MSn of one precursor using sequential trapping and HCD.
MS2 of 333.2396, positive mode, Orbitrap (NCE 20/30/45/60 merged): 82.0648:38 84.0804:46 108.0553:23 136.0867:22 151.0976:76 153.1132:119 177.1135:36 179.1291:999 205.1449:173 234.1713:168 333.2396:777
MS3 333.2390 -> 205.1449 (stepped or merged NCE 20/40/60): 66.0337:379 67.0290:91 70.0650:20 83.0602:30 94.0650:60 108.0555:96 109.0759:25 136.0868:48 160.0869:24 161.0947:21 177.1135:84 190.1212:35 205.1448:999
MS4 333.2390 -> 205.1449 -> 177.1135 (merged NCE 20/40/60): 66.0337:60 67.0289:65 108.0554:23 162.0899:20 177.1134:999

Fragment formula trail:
C17H29N6O+ -(C6H12N2O)-> C11H17N4+ -(C2H4)-> C9H13N4+
{"adduct": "[M+H]+", "formula": "C17H28N6O", "smiles": "C1CCCN1C(=O)CN1CCN(c2nc(C)cc(NCC)n2)CC1"}
